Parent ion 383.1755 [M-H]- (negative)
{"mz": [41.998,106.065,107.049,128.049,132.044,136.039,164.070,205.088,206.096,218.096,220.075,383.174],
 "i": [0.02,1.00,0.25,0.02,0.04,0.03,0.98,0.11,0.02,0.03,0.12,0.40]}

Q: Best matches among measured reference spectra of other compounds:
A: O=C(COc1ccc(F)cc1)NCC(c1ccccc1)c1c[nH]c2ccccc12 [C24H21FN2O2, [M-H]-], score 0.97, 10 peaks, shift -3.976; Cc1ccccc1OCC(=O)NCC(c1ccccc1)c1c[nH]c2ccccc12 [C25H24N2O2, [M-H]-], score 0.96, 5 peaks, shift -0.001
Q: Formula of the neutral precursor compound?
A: C25H24N2O2
Q: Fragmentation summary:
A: 164.070 C9H10NO2-, 107.049 C7H7O-, 106.065 C7H8N-
Q: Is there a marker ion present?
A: 41.998 = cyanate
Q: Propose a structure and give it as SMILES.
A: Cc1cccc(OCC(=O)NCC(c2ccccc2)c2c[nH]c3ccccc23)c1
Q: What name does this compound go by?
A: N-[2-(1H-indol-3-yl)-2-phenylethyl]-2-(3-methylphenoxy)acetamide
Q: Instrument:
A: Orbitrap ID-X
Q: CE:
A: merged NCE 20/30/60
